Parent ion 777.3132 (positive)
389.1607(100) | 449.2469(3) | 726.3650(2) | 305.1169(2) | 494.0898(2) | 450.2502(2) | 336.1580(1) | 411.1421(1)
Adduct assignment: [2M+H]+. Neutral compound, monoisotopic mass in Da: 388.1535. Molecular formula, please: C22H20N4O3. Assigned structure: CC1Oc2ccc(NC(=O)c3cc(C4CC4)nn3-c3ccccc3)cc2NC1=O. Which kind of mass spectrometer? Bruker timsTOF Pro 2. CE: 20 eV. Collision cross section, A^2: 275.9.
